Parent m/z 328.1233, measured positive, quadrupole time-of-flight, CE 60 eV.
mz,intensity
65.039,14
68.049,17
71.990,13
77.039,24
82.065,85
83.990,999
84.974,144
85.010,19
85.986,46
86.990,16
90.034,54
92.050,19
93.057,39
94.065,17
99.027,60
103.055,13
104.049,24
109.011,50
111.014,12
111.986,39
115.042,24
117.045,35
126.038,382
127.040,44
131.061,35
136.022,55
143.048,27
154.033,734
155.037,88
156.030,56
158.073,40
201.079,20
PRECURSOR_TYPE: [M+H]+
Exact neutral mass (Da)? 327.1154
Best-matching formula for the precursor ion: C16H18N5OS+
Main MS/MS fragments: 158.073 C9H8N3+, 154.033 C7H8NOS+, 136.022 C7H6NS+, 126.038 C6H8NS+, 111.986 C4H2NOS+, 109.011 C6H5S+, 90.034 C6H4N+, 83.990 C3H2NS+
Peak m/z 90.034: C6H4N+
What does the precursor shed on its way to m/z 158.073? C7H10N2OS
Characteristic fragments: 77.039 = phenyl
Composition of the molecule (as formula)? C16H17N5OS
Hydrogen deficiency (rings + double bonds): 11
Substructure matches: amide, benzene ring, thiazole
Structure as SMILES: CC(C)c1nc(C(=O)Nc2cccc(-c3ncn(C)n3)c2)cs1
